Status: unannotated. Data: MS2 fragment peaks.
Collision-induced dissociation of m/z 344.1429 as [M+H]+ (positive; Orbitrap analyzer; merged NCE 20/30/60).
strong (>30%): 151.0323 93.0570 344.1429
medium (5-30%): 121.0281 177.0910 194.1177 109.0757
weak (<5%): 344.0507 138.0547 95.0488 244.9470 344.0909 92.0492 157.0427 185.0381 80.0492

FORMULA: C18H21N3O2S
SMILES: C(C)(C)COc1ccc(C(=O)NC(=S)NCc2cccnc2)cc1
